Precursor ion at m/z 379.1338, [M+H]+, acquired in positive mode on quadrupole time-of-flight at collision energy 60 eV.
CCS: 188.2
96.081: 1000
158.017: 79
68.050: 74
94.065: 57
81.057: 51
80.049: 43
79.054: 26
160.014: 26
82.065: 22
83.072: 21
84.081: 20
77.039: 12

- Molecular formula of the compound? C18H20ClFN4O2
- Molecular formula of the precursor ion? C18H21ClFN4O2+
- Fragment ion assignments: 158.017 C7H6ClFN+; 96.081 C6H10N+; 68.050 C4H6N+
- Deduced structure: O=C(CN1CCCCC1c1noc(C2CC2)n1)Nc1cc(Cl)ccc1F
